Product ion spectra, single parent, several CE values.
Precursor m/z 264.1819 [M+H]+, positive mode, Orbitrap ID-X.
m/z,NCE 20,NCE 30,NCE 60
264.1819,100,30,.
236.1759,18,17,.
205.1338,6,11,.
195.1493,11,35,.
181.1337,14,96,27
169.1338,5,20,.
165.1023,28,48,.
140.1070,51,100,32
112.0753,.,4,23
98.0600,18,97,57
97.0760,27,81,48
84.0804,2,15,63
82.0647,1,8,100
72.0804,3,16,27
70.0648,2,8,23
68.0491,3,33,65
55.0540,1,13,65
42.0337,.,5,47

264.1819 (C13H22N5O+) dominates at low energy and 82.0647 (C5H8N+) at high energy.
- Main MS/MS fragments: 181.1337 C10H17N2O+; 169.1338 C9H17N2O+; 165.1023 C9H13N2O+; 140.1070 C8H14NO+; 112.0753 C6H10NO+; 98.0600 C5H8NO+; 97.0760 C5H9N2+; 84.0804 C5H10N+
- Molecular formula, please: C13H21N5O
- Structure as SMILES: Cn1cc(CN2CCC(C(=O)N3CCCC3)C2)nn1
